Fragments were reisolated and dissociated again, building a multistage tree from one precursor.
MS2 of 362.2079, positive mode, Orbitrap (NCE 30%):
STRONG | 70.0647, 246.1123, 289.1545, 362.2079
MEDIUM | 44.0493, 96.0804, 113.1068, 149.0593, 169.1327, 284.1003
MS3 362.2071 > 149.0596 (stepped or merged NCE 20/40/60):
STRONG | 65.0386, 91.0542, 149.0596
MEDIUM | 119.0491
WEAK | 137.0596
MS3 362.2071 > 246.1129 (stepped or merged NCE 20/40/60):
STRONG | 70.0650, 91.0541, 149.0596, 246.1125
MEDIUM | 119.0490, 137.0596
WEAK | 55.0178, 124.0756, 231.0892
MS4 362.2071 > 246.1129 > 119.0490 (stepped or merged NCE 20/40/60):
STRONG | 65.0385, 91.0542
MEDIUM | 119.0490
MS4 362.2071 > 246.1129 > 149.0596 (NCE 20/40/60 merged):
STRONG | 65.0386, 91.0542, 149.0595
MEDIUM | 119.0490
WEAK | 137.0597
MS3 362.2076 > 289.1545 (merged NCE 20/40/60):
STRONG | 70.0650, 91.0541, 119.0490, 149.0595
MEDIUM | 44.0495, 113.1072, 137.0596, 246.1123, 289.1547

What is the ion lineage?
C19H28N3O4+ -(C10H19N3O2)-> C9H9O2+
C19H28N3O4+ -(C5H12N2O)-> C14H16NO3+ -(C6H9NO2)-> C8H7O+
C19H28N3O4+ -(C5H12N2O)-> C14H16NO3+ -(C5H7NO)-> C9H9O2+
C19H28N3O4+ -(C3H7NO)-> C16H21N2O3+
What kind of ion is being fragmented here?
[M+H]+
What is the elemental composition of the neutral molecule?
C19H27N3O4
Proposed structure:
CC(C(=O)NC1CCN(CC(=O)N(C)C)CC1)c1ccc2c(c1)OCO2
